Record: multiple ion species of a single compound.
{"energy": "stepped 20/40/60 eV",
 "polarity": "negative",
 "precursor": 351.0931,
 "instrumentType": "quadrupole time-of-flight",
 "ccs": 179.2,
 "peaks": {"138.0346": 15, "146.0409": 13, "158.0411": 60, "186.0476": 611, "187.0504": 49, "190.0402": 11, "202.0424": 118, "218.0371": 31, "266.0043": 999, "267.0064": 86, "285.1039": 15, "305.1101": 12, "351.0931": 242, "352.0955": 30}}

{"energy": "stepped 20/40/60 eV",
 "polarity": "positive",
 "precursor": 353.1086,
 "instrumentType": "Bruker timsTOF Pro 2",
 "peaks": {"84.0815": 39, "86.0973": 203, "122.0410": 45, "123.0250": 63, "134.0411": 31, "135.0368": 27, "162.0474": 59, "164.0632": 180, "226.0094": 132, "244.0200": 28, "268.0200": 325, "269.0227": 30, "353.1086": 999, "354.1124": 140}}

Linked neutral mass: 352.1004 from 351.0931 as [M-H]-; 352.1013 from 353.1086 as [M+H]+
Question: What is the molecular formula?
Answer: C15H17FN4O3S
Question: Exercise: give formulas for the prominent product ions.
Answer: from the [M+H]+ precursor, 268.0200 C10H7FN3O3S+, 226.0094 C8H5FN3O2S+, 164.0632 C8H7FN3+, 162.0474 C8H5FN3+, 86.0973 C5H12N+
Question: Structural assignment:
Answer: O=C(CS(=O)(=O)c1nnc(-c2ccccc2F)[nH]1)N1CCCCC1
